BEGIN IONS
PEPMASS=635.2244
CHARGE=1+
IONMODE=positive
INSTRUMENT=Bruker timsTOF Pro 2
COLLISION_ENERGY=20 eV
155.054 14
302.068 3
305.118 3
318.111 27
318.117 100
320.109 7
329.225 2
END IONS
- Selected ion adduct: [2M+H]+
- Composition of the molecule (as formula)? C17H19NO3S
